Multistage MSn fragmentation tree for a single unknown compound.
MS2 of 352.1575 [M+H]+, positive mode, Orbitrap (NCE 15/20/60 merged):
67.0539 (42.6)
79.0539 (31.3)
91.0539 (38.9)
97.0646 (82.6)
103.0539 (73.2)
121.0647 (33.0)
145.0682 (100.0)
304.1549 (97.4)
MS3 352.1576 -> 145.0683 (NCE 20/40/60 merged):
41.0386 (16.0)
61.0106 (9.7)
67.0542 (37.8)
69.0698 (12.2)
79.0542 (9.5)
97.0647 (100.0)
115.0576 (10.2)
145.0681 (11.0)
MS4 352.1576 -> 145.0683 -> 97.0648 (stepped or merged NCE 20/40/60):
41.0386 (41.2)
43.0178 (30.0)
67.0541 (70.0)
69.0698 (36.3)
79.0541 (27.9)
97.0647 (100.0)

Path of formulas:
C18H26NO4S+ -(C11H13NO3)-> C7H13OS+ -(CH4S)-> C6H9O+
Elemental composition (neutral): C18H25NO4S. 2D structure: CSC1(CNC(=O)C2OCCOC2c2ccccc2)CCOCC1.
